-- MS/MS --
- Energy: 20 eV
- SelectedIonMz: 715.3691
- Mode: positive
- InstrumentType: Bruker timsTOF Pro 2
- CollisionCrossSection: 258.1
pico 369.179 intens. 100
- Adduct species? [2M+Na]+
- Molecule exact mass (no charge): 346.1893
- Composition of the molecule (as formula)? C19H26N2O4
- Label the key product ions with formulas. 369.179 C19H26N2NaO4+
